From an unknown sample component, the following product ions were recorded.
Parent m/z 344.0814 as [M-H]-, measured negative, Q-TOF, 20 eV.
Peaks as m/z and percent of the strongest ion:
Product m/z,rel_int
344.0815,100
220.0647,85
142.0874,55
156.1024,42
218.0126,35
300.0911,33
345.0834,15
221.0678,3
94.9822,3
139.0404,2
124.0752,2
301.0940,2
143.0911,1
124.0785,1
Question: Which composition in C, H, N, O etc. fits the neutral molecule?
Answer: C14H19NO7S
Question: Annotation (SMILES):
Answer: COC(=O)c1cc(S(=O)(=O)N2CCC(CC(=O)O)CC2)oc1C
